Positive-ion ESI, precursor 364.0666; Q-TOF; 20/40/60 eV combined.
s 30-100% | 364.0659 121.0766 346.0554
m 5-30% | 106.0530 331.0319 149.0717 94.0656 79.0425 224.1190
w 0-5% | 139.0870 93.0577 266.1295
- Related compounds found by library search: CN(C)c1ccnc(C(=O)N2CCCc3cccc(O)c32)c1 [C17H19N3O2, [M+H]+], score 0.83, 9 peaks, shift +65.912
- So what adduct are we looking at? [M+H]+
- Molecular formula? C16H18BrN3O2
- Assign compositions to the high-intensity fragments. 346.0554 C16H17BrN3O+; 331.0319 C15H14BrN3O+; 149.0717 C8H9N2O+; 121.0766 C7H9N2+; 106.0530 C6H6N2+
- Write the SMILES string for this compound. COc1cc(Br)cc(C)c1NC(=O)c1cc(N(C)C)ccn1
- What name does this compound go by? N-(4-bromo-2-methoxy-6-methylphenyl)-4-(dimethylamino)pyridine-2-carboxamide
